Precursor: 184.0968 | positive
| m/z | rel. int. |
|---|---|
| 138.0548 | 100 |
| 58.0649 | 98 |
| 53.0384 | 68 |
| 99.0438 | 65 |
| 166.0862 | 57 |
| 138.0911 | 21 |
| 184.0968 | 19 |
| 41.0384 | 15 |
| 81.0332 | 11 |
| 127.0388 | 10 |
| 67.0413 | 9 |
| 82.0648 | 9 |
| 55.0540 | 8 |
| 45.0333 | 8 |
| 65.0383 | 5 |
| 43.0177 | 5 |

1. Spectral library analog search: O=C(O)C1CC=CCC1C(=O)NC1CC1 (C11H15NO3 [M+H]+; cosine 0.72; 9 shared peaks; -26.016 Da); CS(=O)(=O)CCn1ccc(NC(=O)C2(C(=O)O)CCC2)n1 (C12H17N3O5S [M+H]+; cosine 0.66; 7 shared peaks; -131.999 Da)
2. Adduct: [M+H]+
3. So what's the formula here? C9H13NO3
4. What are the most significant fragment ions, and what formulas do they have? 138.0548 C7H8NO2+; 58.0649 C3H8N+; 53.0384 C4H5+
5. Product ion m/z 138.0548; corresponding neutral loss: C2H6O
6. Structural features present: carboxylic acid, amide
7. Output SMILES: O=C(O)C1(C(=O)NC2CC2)CCC1
8. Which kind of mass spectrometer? Orbitrap ID-X
9. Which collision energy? merged NCE 15/20/60
